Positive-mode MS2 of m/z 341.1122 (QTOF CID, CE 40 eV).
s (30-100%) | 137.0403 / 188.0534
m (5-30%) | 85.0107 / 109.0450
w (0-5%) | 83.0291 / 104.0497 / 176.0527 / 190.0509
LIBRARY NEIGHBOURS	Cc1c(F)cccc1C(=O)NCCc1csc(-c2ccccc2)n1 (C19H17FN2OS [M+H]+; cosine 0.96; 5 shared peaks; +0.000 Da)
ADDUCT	[M+H]+
CANDIDATE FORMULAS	C19H17FN2OS (+1.1 ppm), C18H16N2O5 (-2.9 ppm), C10H16F3N6O2P (+7.3 ppm); 85 CHNOPSFCl formulas within 10 ppm
FORMULA	C19H17FN2OS
NAME	2-fluoro-3-methyl-N-[2-(2-phenyl-1,3-thiazol-4-yl)ethyl]benzamide
SMILES	Cc1cccc(C(=O)NCCc2csc(-c3ccccc3)n2)c1F
